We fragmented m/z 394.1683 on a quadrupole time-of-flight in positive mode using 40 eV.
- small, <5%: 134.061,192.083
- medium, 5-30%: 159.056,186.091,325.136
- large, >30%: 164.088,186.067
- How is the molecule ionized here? [M+H]+
- Identify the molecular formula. C21H20FN5O2
- Proposed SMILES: O=C(NC1CCCN(c2ccccc2F)C1=O)c1ccccc1Cn1cncn1
